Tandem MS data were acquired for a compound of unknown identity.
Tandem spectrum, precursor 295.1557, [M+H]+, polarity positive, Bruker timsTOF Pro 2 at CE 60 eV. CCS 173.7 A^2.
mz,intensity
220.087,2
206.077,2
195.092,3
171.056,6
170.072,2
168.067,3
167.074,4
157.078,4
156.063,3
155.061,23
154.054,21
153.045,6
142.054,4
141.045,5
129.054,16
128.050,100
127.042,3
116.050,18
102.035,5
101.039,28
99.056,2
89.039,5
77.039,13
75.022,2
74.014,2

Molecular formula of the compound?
C17H18N4O
Any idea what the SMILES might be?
CN(C)CC1(c2nc(-c3cccc4ncccc34)no2)CC1
